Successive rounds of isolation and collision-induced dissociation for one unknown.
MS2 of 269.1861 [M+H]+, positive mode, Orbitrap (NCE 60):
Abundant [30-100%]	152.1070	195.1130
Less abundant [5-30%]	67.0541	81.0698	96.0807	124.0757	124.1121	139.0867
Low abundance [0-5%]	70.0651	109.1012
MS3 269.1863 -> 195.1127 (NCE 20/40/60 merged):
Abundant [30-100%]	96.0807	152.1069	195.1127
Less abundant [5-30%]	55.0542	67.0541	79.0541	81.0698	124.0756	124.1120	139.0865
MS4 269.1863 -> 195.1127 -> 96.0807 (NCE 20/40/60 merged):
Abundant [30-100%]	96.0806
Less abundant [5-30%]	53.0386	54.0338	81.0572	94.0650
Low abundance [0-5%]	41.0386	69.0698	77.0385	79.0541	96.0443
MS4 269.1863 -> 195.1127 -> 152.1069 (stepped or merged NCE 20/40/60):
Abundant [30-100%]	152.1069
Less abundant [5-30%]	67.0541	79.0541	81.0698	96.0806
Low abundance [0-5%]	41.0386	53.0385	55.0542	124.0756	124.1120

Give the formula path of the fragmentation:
C14H25N2O3+ -(C4H10O)-> C10H15N2O2+ -(C4H5NO2)-> C6H10N+
C14H25N2O3+ -(C4H10O)-> C10H15N2O2+ -(CHNO)-> C9H14NO+
{"formula": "C14H24N2O3", "smiles": "CC(C)(C)OC(=O)N1CCC2(CCCNC2=O)CC1"}
